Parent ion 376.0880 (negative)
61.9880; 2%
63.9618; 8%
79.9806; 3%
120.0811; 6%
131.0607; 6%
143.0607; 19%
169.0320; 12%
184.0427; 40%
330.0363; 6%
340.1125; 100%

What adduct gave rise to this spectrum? [M+Cl]-
Enter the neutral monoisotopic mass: 341.1198
Suggest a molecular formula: C18H19N3O2S
Key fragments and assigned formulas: 184.0427 C8H10NO2S-; 169.0320 C8H9O2S-; 143.0607 C9H7N2-; 131.0607 C8H7N2-; 63.9618 O2S-
Candidate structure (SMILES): Cc1ccc(C)c(S(=O)(=O)N2CC(c3nc4ccccc4[nH]3)C2)c1
Instrument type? Orbitrap ID-X
Collision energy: NCE 15/20/60 merged
